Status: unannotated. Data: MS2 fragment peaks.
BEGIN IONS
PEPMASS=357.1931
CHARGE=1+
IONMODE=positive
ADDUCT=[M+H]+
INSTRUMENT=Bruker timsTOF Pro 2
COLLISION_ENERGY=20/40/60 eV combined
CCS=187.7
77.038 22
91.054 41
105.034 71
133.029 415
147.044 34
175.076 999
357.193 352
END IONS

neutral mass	356.1848
fragments	175.076 C11H11O2+; 147.044 C9H7O2+; 133.029 C8H5O2+; 105.034 C7H5O+; 91.054 C7H7+
formula	C19H24N4O3
rdbe	10
smiles	COC1CN(C(=O)c2cccc3c2OCC3(C)C)CC1c1cn(C)nn1
